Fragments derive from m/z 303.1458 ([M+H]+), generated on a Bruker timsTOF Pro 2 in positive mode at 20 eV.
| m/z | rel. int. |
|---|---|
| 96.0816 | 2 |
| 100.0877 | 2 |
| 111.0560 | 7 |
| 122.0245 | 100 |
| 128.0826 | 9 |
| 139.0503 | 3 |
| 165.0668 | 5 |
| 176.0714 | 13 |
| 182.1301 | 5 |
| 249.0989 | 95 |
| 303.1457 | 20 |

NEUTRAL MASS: 302.1379
PRECURSOR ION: C15H19N4O3+
FRAGMENTS: 249.0989 C11H13N4O3+, 176.0714 C10H10NO2+, 128.0826 C5H10N3O+, 122.0245 C6H4NO2+, 111.0560 C5H7N2O+
FORMULA: C15H18N4O3
RDBE: 9
GROUPS: amide, pyridine
SMILES: Cc1noc(C(C)NC(=O)c2ccc(OCC3CC3)nc2)n1
